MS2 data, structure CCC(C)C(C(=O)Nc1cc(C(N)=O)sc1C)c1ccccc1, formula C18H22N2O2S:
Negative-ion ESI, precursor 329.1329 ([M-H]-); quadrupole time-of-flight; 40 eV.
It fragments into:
[
[94.031, 21]
[102.002, 36]
[112.021, 53] <C5H6NS->
[117.070, 94] <C9H9->
[121.040, 56]
[131.086, 1000] <C10H11->
[138.002, 559] <C6H4NOS->
[140.004, 25] <C5H4N2OS->
[147.117, 575] <C11H15->
[155.028, 669] <C6H7N2OS->
[172.112, 42] <C12H14N->
[181.008, 107] <C7H5N2O2S->
[228.045, 34]
[229.056, 136] <C13H11NOS->
]
